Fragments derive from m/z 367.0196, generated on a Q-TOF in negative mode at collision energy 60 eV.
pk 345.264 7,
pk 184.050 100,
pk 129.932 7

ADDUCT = [M-H]-
CANDIDATE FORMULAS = C12H17ClN2O5S2 (+0.4 ppm), C19H13O4PS (-0.9 ppm), C11H15ClFN4O3PS (-1.7 ppm), C15H11Cl2FN4O2 (+7.0 ppm), C12H16O9S2 (+9.0 ppm); 179 CHNOPSFCl formulas within 10 ppm
FORMULA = C12H17ClN2O5S2
PRECURSOR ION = C12H16ClN2O5S2-
GROUPS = ester, amide, methoxy, sulfonamide, thiophene, aryl chloride
SMILES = COC(=O)CCCNC(=O)CN(C)S(=O)(=O)c1ccc(Cl)s1
